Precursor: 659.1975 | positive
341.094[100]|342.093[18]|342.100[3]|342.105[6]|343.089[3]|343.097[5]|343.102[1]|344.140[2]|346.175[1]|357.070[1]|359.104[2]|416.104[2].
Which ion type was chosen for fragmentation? [2M+Na]+. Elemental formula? C16H18N2O3S. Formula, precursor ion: C32H36N4NaO6S2+. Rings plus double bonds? 9. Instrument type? Bruker timsTOF Pro 2. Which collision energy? 20 eV. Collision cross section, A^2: 250.7.
